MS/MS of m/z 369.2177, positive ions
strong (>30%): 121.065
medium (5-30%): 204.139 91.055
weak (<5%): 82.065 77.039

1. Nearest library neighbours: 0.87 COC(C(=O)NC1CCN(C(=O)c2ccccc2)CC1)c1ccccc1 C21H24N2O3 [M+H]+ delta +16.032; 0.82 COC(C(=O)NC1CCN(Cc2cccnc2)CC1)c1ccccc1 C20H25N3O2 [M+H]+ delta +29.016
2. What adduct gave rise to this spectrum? [M+H]+
3. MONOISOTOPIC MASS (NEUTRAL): 368.2100
4. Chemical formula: C22H28N2O3
5. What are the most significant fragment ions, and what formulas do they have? 204.139 C13H18NO+; 121.065 C8H9O+; 91.055 C7H7+; 82.065 C5H8N+
6. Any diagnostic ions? 91.055 = benzyl/tropylium, 77.039 = phenyl
7. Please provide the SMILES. COc1cccc(CN2CCC(NC(=O)CCOc3ccccc3)CC2)c1
8. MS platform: Bruker timsTOF Pro 2
9. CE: 40 eV
10. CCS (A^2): 189.8
